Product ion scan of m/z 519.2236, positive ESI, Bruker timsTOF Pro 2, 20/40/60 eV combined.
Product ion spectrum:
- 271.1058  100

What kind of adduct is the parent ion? [2M+Na]+. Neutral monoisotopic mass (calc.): 248.1161. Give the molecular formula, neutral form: C13H16N2O3. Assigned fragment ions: 271.1058 C13H16N2NaO3+.
